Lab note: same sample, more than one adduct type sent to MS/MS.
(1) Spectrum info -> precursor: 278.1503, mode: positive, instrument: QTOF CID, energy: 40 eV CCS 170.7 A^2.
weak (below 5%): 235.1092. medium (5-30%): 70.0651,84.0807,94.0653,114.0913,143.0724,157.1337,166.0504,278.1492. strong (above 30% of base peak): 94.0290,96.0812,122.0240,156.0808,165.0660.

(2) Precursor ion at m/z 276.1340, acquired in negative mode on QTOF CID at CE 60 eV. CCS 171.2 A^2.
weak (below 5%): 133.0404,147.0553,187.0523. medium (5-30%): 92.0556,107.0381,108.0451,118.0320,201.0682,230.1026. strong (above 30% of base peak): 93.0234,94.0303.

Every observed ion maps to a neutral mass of 277.1430 from 278.1503 as [M+H]+; 277.1413 from 276.1340 as [M-H]-.
Formula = C14H19N3O3
Fragments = from the [M-H]- precursor, 201.0682 C11H9N2O2-; 108.0451 C6H6NO-; 107.0381 C6H5NO-; 94.0303 C5H4NO-; 93.0234 C5H3NO-
Smiles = N1(C(=O)c2cncc(O)c2)CCOC2CCN(C)CC21
Name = 5-{6-methyl-octahydro-2H-pyrido[4,3-b][1,4]oxazine-4-carbonyl}pyridin-3-ol
